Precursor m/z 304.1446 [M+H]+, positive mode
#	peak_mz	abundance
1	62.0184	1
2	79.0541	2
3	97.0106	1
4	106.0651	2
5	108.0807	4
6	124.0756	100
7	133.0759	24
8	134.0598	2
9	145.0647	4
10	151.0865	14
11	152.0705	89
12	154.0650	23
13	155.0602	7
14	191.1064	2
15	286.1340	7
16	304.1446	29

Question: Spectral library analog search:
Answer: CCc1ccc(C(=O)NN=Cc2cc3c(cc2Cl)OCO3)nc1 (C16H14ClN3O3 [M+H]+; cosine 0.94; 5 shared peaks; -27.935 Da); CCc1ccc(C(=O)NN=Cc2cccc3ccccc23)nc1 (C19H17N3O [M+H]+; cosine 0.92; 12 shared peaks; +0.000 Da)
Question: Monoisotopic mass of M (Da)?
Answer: 303.1372
Question: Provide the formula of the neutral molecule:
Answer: C19H17N3O
Question: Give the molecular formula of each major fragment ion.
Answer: 154.0650 C11H8N+, 151.0865 C8H11N2O+, 133.0759 C8H9N2+
Question: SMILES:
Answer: CCc1ccc(C(=O)NN=Cc2ccc3ccccc3c2)nc1
Question: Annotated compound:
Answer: 5-ethyl-N'-(2-naphthylmethylene)-2-pyridinecarbohydrazide
Question: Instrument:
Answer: Orbitrap ID-X
Question: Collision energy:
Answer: NCE 30%
